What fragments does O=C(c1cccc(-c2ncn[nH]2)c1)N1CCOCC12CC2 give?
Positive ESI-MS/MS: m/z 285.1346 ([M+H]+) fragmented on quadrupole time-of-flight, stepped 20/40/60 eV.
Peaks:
[90.0348,14] (C6H4N+),[102.0347,4] (C7H4N+),[117.0456,22],[144.0566,63] (C8H6N3+),[172.0512,100] (C9H6N3O+),[216.0781,8] (C11H10N3O2+),[285.1353,14] (C15H17N4O2+)
